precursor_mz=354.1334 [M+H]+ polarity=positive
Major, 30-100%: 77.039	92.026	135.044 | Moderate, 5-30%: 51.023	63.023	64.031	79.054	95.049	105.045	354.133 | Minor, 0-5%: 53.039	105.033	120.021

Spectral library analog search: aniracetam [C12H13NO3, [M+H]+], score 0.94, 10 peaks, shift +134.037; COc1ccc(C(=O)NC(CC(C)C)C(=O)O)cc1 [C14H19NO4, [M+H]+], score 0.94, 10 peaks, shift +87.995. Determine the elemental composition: C20H19NO5. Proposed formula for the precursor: C20H20NO5+. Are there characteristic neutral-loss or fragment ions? 135.044 = methylenedioxybenzyl or methoxybenzoyl, 105.033 = benzoyl, 77.039 = phenyl. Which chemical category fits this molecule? Benzofurans. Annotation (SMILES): CCOC(=O)c1oc2cc(NC(=O)c3ccccc3OC)ccc2c1C. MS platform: Orbitrap ID-X, MSn scans merged into one pseudo-MS2. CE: NCE 20/30/40/60 merged.
